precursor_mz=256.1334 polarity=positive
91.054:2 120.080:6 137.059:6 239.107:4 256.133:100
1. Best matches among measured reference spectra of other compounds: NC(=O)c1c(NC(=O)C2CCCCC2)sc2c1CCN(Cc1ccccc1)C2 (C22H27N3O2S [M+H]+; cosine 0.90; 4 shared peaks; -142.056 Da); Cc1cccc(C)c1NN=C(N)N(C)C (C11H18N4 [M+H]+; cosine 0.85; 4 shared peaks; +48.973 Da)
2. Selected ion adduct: [M+H]+
3. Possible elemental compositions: C8H19ClFN5O (-0.4 ppm), C16H17NO2 (+0.8 ppm), C9H17N7S (-1.9 ppm); 10 CHNOPSFCl formulas within 5 ppm
4. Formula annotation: C16H17NO2
5. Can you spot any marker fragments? 91.054 = benzyl/tropylium
6. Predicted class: Organoheterocyclic compounds / Benzazepines
7. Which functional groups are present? phenol, secondary amine, benzene ring
8. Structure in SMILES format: C1Cc2cc(O)c(O)cc2C(c2ccccc2)CN1
9. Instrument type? Orbitrap ID-X
10. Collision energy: 15% (normalized)
